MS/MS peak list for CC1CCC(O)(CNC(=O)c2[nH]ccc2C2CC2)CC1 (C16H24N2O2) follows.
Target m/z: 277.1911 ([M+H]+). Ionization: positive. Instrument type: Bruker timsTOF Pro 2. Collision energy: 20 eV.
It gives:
106.0667 21 C7H8N+
109.1026 5 C8H13+
126.1289 24 C8H16N+
134.0611 81 C8H8NO+
151.0883 8 C8H11N2O+
163.0877 30 C9H11N2O+
216.1784 3
259.1815 100 C16H23N2O+
